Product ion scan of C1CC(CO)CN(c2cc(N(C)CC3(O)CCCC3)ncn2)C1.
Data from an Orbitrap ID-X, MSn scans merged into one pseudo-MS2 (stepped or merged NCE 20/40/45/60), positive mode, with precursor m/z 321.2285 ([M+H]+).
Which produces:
s [>30%]:
205.1448 [C11H17N4+]; 223.1554 [C11H19N4O+]; 303.2179 [C17H27N4O+]
m [5-30%]:
79.0541 [C6H7+]; 81.0447 [C4H5N2+]; 81.0698 [C6H9+]; 137.0821 [C6H9N4+]; 151.0977 [C7H11N4+]; 177.1135 [C9H13N4+]; 221.1397 [C11H17N4O+]; 321.2283 [C17H29N4O2+]
w [<5%]:
44.0495 [C2H6N+]; 57.0447; 95.0604; 107.0603 [C6H7N2+]; 109.0634 [C5H7N3+]; 138.0900 [C6H10N4+]; 149.0821 [C7H9N4+]; 163.0978 [C8H11N4+]; 191.1291 [C10H15N4+]
